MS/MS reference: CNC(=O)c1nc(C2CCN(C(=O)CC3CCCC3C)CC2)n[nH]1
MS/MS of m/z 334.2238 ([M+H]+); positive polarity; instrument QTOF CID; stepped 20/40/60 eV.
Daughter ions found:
81.071 23 C6H9+
94.066 32 C6H8N+
97.102 30 C7H13+
123.092 110
179.093 303 C8H11N4O+
208.120 22 C9H14N5O+
210.136 999 C9H16N5O+
334.225 540 C17H28N5O2+
CCS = 178.6
